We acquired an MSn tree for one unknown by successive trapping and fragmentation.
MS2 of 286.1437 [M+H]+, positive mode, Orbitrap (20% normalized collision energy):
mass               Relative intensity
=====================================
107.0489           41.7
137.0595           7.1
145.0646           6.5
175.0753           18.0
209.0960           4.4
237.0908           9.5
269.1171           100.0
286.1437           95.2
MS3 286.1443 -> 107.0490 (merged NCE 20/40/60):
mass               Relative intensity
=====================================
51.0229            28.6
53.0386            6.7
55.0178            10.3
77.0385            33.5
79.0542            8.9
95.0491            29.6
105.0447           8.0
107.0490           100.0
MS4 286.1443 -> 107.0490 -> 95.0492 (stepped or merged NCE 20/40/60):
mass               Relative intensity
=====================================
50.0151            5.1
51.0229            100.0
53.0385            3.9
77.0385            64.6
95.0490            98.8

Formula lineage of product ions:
C17H20NO3+ -(C10H13NO2)-> C7H7O+ -(C)-> C6H7O+
{"formula": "C17H19NO3", "smiles": "COc1cc2c(cc1O)C(Cc1ccc(O)cc1)NCC2", "name": "Coclaurine"}
